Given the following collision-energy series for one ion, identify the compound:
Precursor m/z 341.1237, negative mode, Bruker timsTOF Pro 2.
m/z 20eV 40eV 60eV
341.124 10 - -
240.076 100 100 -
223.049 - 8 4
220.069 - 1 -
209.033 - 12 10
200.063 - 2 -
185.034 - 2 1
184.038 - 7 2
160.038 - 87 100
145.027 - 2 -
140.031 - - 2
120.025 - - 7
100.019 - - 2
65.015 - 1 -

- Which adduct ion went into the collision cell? [M-H]-
- Determine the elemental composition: C15H17F3N4O2
- Any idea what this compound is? 3-[(2S)-1-hydroxypropan-2-yl]-1-{3-methyl-1-[3-(trifluoromethyl)phenyl]-1H-pyrazol-5-yl}urea
- Deduced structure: FC(F)(F)c1cccc(-n2nc(C)cc2NC(=O)NC(C)CO)c1
